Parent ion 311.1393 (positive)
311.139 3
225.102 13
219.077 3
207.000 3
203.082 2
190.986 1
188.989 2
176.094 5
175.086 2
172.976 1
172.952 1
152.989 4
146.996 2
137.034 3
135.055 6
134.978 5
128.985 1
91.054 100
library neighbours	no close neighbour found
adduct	[M+H]+
candidate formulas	C10H20ClFN6O2 (0.0 ppm), C9H20FN6O3P (+0.5 ppm), C18H18N2O3 (+0.9 ppm), C15H19FN2O4 (-2.8 ppm), C15H22ClF3O (+2.9 ppm); 21 CHNOPSFCl formulas within 5 ppm
formula	C18H18N2O3
fragments	225.102 C14H13N2O+; 219.077 C11H11N2O3+; 176.094 C10H12N2O+; 91.054 C7H7+
diagnostic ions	91.054 = benzyl/tropylium
smiles	Cc1nc2c(OCc3ccccc3)cccn2c(=O)c1CCO
instrument	Orbitrap ID-X
collision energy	30% (normalized)
